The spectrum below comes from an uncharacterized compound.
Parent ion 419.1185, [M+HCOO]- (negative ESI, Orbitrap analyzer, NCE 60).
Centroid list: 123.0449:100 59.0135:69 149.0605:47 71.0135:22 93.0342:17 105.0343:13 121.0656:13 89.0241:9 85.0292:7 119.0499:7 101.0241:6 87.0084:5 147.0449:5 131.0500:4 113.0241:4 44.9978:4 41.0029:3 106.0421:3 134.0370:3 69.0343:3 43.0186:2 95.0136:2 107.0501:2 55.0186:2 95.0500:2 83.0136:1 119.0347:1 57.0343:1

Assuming [M+HCOO]-, what neutral mass results? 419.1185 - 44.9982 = 374.1203 Da.
62 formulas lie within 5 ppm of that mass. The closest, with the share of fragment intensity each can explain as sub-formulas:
C22H24Cl2O -0.3 ppm, 100%
C13H14N10O4 +0.9 ppm, 100%
C16H22O10 -2.7 ppm, 100%
Equal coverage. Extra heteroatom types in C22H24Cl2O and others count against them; C16H22O10 stands (-2.7 ppm, RDBE 6).
Interpretation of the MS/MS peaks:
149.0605 C9H9O2-, loss of C8H14O10
123.0449 C7H7O2-, loss of C10H16O10
121.0656 C8H9O-, loss of C9H14O11
105.0343 C7H5O-, loss of C10H18O11
93.0342 C6H5O-, loss of C11H18O11
89.0241 C3H5O3-, loss of C14H18O9
85.0292 C4H5O2-, loss of C13H18O10
71.0135 C3H3O2-, loss of C14H20O10
59.0135 C2H3O2-, loss of C15H20O10; acetate or sugar cross-ring ion
Candidate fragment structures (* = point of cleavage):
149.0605 *C1=COC(*)C2C(CO)=CCC12
93.0342 *C1CC=C(CO)C1*
71.0135 *C=C(*)C(=O)O
Spectrum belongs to Geniposidic acid (C16H22O10); structure given as O=C(O)C1=COC(OC2OC(CO)C(O)C(O)C2O)C2C(CO)=CCC12.
Which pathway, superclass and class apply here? Terpenoids / Monoterpenoids / Iridoids monoterpenoids
